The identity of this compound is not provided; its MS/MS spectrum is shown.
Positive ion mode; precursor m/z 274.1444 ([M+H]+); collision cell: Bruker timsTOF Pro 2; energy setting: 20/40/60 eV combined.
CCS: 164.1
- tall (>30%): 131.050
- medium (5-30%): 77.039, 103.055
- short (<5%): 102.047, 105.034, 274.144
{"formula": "C16H19NO3", "smiles": "CC1CC(C(=O)O)CCN1Cc1cc2ccccc2o1", "name": "rac-(2R,4R)-1-[(1-benzofuran-2-yl)methyl]-2-methylpiperidine-4-carboxylic acid"}
